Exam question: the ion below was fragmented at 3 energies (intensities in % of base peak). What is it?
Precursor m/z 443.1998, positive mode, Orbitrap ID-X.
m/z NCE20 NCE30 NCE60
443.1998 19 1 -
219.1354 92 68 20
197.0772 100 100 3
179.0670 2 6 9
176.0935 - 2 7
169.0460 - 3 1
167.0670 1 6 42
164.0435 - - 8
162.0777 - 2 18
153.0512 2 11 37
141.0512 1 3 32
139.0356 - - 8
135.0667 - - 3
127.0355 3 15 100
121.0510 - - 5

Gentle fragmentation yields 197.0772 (C11H11F2O+) as the main ion, while stronger fragmentation makes 127.0355 (C7H5F2+) the main ion.
Name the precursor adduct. [M+H]+
Exercise: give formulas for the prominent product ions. 219.1354 C10H15N6+, 197.0772 C11H11F2O+, 167.0670 C10H9F2+, 162.0777 C7H8N5+, 153.0512 C9H7F2+, 141.0512 C8H7F2+, 127.0355 C7H5F2+
Provide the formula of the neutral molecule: C22H24F2N6O2
Propose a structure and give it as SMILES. c1nnc2c(N3CCN(C(=O)C4(c5ccc(F)cc5F)CCOCC4)CC3C)nccn12
